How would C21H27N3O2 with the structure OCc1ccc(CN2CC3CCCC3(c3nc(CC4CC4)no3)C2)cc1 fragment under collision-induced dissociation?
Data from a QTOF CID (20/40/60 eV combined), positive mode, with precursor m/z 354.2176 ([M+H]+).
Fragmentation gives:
strong (>30%): 77.0383 [C6H5+] 91.0544 [C7H7+] 93.0700 [C7H9+] 121.0651 [C8H9O+] 354.2186 [C21H28N3O2+]
medium (5-30%): 229.0612 258.1492
weak (<5%): 79.0539 [C6H7+]
